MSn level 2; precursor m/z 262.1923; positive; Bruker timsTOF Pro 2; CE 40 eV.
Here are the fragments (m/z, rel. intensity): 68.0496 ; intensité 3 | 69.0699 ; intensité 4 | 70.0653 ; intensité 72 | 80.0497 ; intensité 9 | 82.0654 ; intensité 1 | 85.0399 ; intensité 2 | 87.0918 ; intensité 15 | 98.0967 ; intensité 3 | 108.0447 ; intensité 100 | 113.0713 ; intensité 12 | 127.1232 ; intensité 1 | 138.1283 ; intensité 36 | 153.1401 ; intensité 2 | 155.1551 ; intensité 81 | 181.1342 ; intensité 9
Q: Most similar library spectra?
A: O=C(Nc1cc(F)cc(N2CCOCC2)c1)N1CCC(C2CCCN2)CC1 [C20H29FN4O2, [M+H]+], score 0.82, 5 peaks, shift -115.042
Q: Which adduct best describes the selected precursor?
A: [M+H]+
Q: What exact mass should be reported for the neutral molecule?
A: 261.1841
Q: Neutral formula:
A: C15H23N3O
Q: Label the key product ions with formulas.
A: 155.1551 C9H19N2+; 108.0447 C6H6NO+; 70.0653 C4H8N+
Q: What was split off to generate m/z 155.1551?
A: C6H5NO
Q: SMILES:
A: Cc1cc[nH]c1C(=O)NC1CCN(C2CCCC2)C1
Q: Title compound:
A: N-(1-cyclopentylpyrrolidin-3-yl)-3-methyl-1H-pyrrole-2-carboxamide
